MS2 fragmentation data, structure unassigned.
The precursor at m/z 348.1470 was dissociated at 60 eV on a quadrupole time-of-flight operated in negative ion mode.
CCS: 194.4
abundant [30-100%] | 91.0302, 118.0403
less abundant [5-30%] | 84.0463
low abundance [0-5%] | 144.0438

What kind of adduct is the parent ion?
[M-H]-
What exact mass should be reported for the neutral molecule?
349.1539
Which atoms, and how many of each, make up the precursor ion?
C19H18N5O2-
What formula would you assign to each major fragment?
144.0438 C9H6NO-, 118.0403 C6H4N3-, 84.0463 C4H6NO-
m/z 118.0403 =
C6H4N3-
Elemental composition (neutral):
C19H19N5O2
Ring/double-bond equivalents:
13
Translate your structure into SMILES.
O=C(NCc1nnc2ccccn12)c1cccc(CN2CCCC2=O)c1
